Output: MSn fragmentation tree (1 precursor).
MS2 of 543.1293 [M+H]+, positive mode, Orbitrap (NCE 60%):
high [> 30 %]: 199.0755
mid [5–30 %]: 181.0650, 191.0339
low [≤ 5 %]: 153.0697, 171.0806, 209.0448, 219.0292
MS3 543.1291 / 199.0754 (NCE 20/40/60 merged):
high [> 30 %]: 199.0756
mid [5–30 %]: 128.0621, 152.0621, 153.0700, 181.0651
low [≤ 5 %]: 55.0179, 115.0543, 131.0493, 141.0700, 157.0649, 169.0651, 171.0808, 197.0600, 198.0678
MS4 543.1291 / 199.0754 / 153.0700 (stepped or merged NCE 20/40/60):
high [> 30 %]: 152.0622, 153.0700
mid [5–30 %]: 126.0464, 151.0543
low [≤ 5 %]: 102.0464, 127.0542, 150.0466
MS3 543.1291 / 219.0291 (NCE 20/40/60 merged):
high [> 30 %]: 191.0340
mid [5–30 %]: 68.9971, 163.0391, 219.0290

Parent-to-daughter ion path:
C30H23O10+, minus C17H12O8 gives C13H11O2+, minus CH2O2 gives C12H9+
C30H23O10+, minus C19H16O5 gives C11H7O5+
{"formula": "C30H22O10", "class": "Linear 1,3-diarylpropanoids / Chalcones and dihydrochalcones", "smiles": "O=C(c1c(O)cc(O)cc1O)C(c1coc2cc(O)cc(O)c2c1=O)C(c1ccc(O)cc1)c1ccc(O)cc1", "name": "Chamaechromone", "reported_from": "Stellera chamaejasme"}
